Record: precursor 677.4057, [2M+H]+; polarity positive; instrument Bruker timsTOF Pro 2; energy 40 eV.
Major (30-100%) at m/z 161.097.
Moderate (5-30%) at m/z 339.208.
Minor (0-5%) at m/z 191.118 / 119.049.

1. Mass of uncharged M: 338.1994
2. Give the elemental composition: C21H26N2O2
3. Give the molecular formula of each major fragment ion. 339.208 C21H27N2O2+; 191.118 C11H15N2O+; 161.097 C11H13O+
4. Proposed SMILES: Cc1ccc(NCc2cccc3c2OC(C)(C)C3)cc1C(=O)N(C)C
